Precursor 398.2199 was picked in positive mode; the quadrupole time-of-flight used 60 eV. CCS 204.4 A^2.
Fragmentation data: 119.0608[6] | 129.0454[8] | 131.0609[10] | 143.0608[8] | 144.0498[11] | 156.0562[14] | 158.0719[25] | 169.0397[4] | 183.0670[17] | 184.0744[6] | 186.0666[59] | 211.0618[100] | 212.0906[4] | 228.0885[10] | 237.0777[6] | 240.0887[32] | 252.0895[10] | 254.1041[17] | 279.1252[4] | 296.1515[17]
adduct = [M+H]+
formula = C21H27N5O3
smiles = CC(C)CC(Nc1nc2c(cnn2-c2ccccc2)c(=O)[nH]1)C(=O)OC(C)(C)C
